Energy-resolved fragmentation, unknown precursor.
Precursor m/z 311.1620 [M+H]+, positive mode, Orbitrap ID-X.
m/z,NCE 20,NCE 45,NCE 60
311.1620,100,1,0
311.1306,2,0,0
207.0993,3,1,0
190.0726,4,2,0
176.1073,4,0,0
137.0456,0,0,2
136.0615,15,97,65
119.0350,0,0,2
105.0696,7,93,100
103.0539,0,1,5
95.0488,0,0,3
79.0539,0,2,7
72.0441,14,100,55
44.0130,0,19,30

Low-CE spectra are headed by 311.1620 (C16H19N6O+); high-CE spectra are headed by 105.0696 (C8H9+).
{"formula": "C16H18N6O", "smiles": "CC(NC(=O)CCn1cnc2c(N)ncnc21)c1ccccc1"}
